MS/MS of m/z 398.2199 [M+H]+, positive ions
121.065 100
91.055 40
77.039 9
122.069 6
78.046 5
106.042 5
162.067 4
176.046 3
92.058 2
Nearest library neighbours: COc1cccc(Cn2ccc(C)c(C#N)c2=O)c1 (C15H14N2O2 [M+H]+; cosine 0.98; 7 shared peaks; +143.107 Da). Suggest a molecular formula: C21H27N5O3. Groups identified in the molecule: amide, methoxy, tertiary amine, benzene ring, pyridine, pyrazole. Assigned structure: COc1cccc(CN(CCN(C)C)C(=O)c2cnc3c(cnn3C)c2OC)c1. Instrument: Bruker timsTOF Pro 2. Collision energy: 60 eV. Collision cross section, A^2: 197.5.
